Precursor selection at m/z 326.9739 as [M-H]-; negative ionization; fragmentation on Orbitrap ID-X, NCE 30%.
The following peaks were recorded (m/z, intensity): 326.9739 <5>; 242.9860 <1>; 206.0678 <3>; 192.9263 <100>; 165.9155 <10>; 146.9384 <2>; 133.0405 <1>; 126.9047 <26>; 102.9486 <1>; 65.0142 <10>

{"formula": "C10H9IN4O", "fragments": "192.9263 C3H2IN2-; 126.9047 I-; 65.0142 C3HN2-", "groups": "amide; pyridine; pyrazole", "smiles": "O=C(NCc1ccccn1)c1[nH]ncc1I"}
